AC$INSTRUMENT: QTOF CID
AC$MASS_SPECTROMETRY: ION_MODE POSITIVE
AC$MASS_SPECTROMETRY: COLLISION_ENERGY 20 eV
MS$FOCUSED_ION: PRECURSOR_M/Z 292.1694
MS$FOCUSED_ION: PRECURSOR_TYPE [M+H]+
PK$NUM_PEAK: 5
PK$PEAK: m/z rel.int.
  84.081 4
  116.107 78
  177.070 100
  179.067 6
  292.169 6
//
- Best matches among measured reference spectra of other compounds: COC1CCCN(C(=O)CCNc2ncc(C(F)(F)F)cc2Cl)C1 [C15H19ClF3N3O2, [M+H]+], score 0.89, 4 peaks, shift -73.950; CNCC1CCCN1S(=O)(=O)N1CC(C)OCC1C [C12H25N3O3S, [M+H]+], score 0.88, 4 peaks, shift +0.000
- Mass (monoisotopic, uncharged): 291.1617
- what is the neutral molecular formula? C12H25N3O3S
- Assigned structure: CC1CN(S(=O)(=O)N2CCCCC2CN)C(C)CO1
- Identity: 1-{1-[(2,5-dimethylmorpholin-4-yl)sulfonyl]piperidin-2-yl}methanamine
